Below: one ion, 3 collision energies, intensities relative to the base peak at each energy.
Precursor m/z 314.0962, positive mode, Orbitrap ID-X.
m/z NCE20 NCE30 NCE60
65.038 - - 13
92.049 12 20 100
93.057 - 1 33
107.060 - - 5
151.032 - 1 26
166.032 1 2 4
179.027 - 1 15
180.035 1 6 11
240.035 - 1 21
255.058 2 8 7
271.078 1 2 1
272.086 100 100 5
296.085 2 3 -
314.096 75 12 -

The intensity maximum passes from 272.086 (C14H14N3OS+) at low energy to 92.049 (C6H6N+) at high energy.
Adduct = [M+H]+
Fragments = 272.086 C14H14N3OS+, 240.035 C13H8N2OS+, 180.035 C8H8N2OS+, 179.027 C8H7N2OS+, 151.032 C7H7N2S+, 93.057 C6H7N+, 92.049 C6H6N+
Formula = C16H15N3O2S
Smiles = COc1cccc2sc(N(Cc3cccnc3)C(C)=O)nc12
